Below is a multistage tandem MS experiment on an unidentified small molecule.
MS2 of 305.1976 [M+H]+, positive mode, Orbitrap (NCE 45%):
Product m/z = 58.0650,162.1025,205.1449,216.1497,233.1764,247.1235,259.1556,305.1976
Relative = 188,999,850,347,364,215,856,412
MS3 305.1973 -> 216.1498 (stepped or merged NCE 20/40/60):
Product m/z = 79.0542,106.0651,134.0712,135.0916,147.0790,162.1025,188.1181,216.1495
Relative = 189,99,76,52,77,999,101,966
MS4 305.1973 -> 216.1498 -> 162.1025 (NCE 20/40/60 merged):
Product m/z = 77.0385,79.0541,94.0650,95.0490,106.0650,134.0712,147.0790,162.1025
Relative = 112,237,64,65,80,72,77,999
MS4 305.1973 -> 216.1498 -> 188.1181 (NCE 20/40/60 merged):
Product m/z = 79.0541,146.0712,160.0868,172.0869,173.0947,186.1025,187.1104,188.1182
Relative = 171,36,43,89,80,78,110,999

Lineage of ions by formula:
C16H25N4O2+ -(C3H7NO2)-> C13H18N3+ -(C4H6)-> C9H12N3+
C16H25N4O2+ -(C3H7NO2)-> C13H18N3+ -(C2H4)-> C11H14N3+
{"formula": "C16H24N4O2", "smiles": "CCOC(=O)NC1CCN(c2ncnc3c2CCCC3)CC1"}
